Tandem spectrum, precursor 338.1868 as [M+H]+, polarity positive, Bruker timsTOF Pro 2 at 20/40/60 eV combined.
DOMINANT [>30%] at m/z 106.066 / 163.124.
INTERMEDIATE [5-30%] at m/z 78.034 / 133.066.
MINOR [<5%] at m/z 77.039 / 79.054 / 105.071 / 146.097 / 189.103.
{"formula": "C20H23N3O2", "smiles": "c1ccc(O)c2c1C(NC(=O)N(C1CC1)C(C)c1ccccn1)CC2"}
